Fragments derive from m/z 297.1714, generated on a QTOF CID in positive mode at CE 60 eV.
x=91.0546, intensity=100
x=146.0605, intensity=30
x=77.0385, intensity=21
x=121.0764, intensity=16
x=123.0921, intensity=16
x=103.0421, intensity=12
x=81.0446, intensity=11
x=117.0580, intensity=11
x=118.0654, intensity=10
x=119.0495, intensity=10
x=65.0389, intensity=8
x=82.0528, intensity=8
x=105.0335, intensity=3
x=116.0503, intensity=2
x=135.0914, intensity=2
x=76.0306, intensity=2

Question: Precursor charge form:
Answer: [M+H]+
Question: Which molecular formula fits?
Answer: C17H20N4O
Question: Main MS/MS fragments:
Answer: 146.0605 C9H8NO+; 123.0921 C7H11N2+; 121.0764 C7H9N2+; 117.0580 C8H7N+; 103.0421 C7H5N+; 91.0546 C7H7+; 81.0446 C4H5N2+; 77.0385 C6H5+
Question: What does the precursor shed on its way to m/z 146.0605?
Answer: C8H13N3
Question: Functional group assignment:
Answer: methoxy; secondary amine; nitrile; benzene ring; imidazole
Question: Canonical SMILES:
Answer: COc1ccc(CNCC2CCCn3ccnc32)cc1C#N
